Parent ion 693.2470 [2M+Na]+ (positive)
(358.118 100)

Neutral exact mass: 335.1281. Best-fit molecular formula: C16H18FN3O4. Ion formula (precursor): C32H36F2N6NaO8+. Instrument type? Bruker timsTOF Pro 2. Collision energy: 40 eV. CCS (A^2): 259.4.
